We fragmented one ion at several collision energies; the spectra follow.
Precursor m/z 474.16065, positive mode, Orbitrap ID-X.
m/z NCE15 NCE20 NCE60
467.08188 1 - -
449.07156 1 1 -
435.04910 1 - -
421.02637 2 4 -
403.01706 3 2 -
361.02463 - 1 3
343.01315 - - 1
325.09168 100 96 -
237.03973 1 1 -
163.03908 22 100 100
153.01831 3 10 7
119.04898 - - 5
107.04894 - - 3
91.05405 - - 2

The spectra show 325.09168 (C15H17O8+) as the strongest signal at low energy, with 163.03908 (C9H7O3+) taking its place at high energy.
adduct: [M+NH4]+
fragments: 325.09168 C15H17O8+, 163.03908 C9H7O3+
formula: C20H24O12
name: apiosylskimmin
smiles: O=c1ccc2ccc(OC3OC(COC4OCC(O)(CO)C4O)C(O)C(O)C3O)cc2o1
